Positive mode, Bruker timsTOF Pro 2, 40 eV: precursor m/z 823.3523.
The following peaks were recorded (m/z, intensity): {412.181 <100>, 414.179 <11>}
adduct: [2M+H]+
neutral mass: 411.1729
formula: C21H25N5O2S
